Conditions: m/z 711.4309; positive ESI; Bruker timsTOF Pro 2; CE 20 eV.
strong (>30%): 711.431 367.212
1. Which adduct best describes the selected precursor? [2M+Na]+
2. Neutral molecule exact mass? 344.2212
3. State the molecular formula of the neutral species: C19H28N4O2
4. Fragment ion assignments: 367.212 C19H28N4NaO2+
